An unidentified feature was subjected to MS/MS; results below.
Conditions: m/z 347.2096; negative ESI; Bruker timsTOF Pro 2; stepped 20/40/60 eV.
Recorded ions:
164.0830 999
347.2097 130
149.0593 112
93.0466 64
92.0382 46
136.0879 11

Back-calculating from [M-H]-, 347.2096 + 1.0073 yields a neutral mass of 348.2169 Da.
Tolerance 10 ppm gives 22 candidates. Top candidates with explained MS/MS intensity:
C18H28N4O3 +2.1 ppm, 100%
C16H25FN8 -5.0 ppm, 100%
C14H24N10O +9.8 ppm, 100%
Fragments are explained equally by C18H28N4O3 and C16H25FN8; identified formula C18H28N4O3 (+2.1 ppm, RDBE 7).
Observed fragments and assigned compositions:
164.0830 C8H10N3O-, loss of C10H17NO2
149.0593 C9H9O2-, loss of C9H18N4O
93.0466 C5H5N2-, loss of C13H22N2O3
92.0382 C5H4N2-, loss of C13H23N2O3
Note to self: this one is CC(C)C1OCCCC1CNC(=O)Nc1ccnc(C(=O)N(C)C)c1, C18H28N4O3.
